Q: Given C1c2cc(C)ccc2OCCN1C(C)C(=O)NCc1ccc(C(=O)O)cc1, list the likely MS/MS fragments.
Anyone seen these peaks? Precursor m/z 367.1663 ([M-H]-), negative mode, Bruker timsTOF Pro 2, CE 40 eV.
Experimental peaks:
above 30% of base peak | 113.070 [C5H9N2O-],121.065 [C8H9O-],133.065 [C9H9O-],162.092 [C10H12NO-],203.120
5-30% | 132.041,160.075 [C10H10NO-],177.103 [C10H13N2O-],188.108 [C12H14NO-],191.120 [C11H15N2O-]
